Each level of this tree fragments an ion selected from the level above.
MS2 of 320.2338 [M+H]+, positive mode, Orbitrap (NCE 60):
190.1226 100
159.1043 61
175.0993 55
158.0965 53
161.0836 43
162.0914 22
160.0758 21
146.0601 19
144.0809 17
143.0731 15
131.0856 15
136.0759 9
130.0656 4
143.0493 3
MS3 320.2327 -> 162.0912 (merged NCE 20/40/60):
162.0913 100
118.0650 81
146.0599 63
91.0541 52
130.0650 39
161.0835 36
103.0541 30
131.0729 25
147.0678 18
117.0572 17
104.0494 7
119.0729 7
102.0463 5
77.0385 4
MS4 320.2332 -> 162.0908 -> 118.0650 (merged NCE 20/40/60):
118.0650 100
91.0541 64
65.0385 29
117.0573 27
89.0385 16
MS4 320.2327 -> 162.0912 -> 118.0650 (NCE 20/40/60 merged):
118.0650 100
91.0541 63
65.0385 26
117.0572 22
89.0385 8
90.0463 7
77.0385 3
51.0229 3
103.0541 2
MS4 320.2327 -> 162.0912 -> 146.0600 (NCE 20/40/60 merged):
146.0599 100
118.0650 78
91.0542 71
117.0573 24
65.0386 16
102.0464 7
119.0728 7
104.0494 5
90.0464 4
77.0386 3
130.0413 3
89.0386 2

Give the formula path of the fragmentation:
C18H30N3O2+ -(C8H18N2O)-> C10H12NO+ -(C2H4O)-> C8H8N+
C18H30N3O2+ -(C8H18N2O)-> C10H12NO+ -(C2H4O)-> C8H8N+
C18H30N3O2+ -(C8H18N2O)-> C10H12NO+ -(CH4)-> C9H8NO+
formula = C18H29N3O2
smiles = COc1c(N)ccc2c1CCCC(N1CCN(CCO)CC1)C2
